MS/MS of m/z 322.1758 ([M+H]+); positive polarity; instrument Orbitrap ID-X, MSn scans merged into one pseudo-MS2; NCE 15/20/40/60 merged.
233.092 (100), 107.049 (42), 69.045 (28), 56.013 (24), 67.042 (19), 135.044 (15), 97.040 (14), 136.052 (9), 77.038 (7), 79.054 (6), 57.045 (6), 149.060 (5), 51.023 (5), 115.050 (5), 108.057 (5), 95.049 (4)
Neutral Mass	321.1689
Formula	C16H23N3O4
Fragments	233.092 C12H13N2O3+, 135.044 C8H7O2+, 107.049 C7H7O+, 69.045 C3H5N2+, 67.042 C4H5N+
Diagnostic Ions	107.049 = hydroxybenzyl; 77.038 = phenyl
Smiles	COc1cc(CNC(C)(C)CO)ccc1OCc1nc(C)no1
